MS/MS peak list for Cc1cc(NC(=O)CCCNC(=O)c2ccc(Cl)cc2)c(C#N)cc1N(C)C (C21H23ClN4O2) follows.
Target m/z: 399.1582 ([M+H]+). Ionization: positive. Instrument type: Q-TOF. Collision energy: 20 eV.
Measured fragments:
138.9949[100] 399.1588[29] 224.0479[17] 244.1464[6] 243.1611[4] 176.1188[3]
